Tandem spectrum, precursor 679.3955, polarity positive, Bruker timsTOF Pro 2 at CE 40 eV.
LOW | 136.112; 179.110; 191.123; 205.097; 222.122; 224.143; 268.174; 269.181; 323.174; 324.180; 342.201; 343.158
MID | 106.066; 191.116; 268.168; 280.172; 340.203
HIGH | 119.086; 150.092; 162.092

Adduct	[2M+H]+
Neutral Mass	339.1947
Formula	C20H25N3O2
Fragments	340.203 C20H26N3O2+; 222.122 C11H16N3O2+; 162.092 C10H12NO+; 150.092 C9H12NO+; 119.086 C9H11+; 106.066 C7H8N+
Groups	amide; urea; benzene ring
Smiles	CCNC(=O)c1ccc(CNC(=O)NCc2ccc(CC)cc2)cc1
